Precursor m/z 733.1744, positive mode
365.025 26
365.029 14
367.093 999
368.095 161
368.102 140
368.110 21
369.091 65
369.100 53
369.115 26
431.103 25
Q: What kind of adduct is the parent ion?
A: [2M+H]+
Q: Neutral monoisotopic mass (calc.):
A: 366.0850
Q: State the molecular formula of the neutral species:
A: C17H16F2N2O3S
Q: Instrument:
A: Bruker timsTOF Pro 2
Q: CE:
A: 20 eV
Q: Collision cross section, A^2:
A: 252.6
